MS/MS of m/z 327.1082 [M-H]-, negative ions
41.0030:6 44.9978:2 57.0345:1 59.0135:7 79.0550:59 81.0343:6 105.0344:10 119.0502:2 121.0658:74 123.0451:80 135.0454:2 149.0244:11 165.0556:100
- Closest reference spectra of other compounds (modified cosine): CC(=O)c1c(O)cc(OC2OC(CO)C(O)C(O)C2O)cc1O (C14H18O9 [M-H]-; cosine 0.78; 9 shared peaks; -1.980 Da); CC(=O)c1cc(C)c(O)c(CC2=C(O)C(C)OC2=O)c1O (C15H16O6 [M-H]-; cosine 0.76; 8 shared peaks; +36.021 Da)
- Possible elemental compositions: C13H22F2O5S (-0.4 ppm), C15H20O8 (-1.0 ppm), C13H26Cl2N2OS (+3.6 ppm); 32 CHNOPSFCl formulas within 5 ppm
- So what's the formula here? C15H20O8
- Write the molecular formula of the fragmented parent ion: C15H19O8-
- Which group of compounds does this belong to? Organooxygen compounds / Carbohydrates and carbohydrate conjugates
- SMILES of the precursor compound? CC(=O)c1c(C)cc(OC2OC(CO)C(O)C(O)C2O)cc1O
- Instrument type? Orbitrap ID-X
- Energy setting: NCE 60
